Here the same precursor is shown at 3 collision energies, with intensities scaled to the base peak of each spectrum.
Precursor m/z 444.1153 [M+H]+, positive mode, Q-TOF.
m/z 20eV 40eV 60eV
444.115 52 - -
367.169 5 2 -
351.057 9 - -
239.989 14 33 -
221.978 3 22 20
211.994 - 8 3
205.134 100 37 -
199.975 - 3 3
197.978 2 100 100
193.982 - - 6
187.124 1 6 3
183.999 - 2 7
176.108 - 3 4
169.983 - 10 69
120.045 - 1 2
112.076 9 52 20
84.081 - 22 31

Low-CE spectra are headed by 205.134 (C12H17N2O+); high-CE spectra are headed by 197.978 (C8H5ClNOS+).
Q: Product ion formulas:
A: 239.989 C10H7ClNO2S+, 221.978 C10H5ClNOS+, 205.134 C12H17N2O+, 197.978 C8H5ClNOS+, 169.983 C7H5ClNS+, 112.076 C6H10NO+, 84.081 C5H10N+
Q: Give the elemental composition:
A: C22H22ClN3O3S
Q: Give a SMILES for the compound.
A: O=C(Nc1ccccc1)C1CCCN(C(=O)CC2Sc3ccc(Cl)cc3NC2=O)C1
Q: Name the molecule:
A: 1-[2-(6-chloro-3-oxo-3,4-dihydro-2H-1,4-benzothiazin-2-yl)acetyl]-N-phenylpiperidine-3-carboxamide
